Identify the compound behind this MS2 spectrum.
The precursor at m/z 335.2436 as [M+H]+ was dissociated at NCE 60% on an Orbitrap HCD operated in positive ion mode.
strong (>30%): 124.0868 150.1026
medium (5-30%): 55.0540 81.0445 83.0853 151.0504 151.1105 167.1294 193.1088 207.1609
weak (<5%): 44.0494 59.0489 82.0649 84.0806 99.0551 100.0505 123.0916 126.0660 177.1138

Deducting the [M+H]+ adduct from the precursor gives 335.2436 - 1.0073 = 334.2363 Da.
How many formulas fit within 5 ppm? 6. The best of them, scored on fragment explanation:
C18H38OS2 -0.3 ppm, 15%
C13H31ClN8 +0.9 ppm, 18%
C18H30N4O2 -1.7 ppm, 100%
C11H27FN10O +3.0 ppm, 72%
C11H30N10S -3.7 ppm, 68%
Top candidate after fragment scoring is C18H30N4O2 at -1.7 ppm with RDBE 6.
With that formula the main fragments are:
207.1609 C11H19N4+, loss of C7H12O2
193.1088 C9H13N4O+, loss of C9H18O
167.1294 C8H15N4+, loss of C10H16O2
151.1105 C8H13N3+, loss of C10H18NO2
150.1026 C8H12N3+, loss of C10H19NO2
124.0868 C6H10N3+, loss of C12H21NO2
84.0806 C5H10N+, loss of C13H21N3O2
83.0853 C6H11+, loss of C12H20N4O2
55.0540 C4H7+, loss of C14H24N4O2
Fragment-to-structure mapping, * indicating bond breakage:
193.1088 *C(=O)NC(C)c1nnc2n1CCCC2
167.1294 *NC(C)c1nnc2n1CCCC2
151.1105 *C(C)c1nnc2n1CCCC2
150.1026 *C(C)c1nnc2n1CCCC2
Verdict: CCC(OC1CCCCC1)C(=O)NC(C)c1nnc2n1CCCC2 (formula C18H30N4O2).
